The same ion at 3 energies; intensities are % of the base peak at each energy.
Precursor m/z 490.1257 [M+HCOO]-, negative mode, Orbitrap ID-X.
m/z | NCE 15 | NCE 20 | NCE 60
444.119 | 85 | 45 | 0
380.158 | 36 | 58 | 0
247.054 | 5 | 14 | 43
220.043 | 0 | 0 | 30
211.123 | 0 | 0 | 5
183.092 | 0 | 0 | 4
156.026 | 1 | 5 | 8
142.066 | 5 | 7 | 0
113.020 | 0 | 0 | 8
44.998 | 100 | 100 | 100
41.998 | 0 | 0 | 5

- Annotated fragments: 444.119 C22H20F2N3O3S-; 380.158 C22H20F2N3O-
- Formula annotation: C22H21F2N3O3S
- Identified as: (3,5-DIFLUOROPHENYL)[4-(4-METHYL-1,1-DIOXIDO-5-PHENYL-3-ISOTHIAZOLYL)-1,4-DIAZEPAN-1-YL]METHANONE
- Assigned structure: CC1=C(c2ccccc2)S(=O)(=O)N=C1N1CCCN(C(=O)c2cc(F)cc(F)c2)CC1
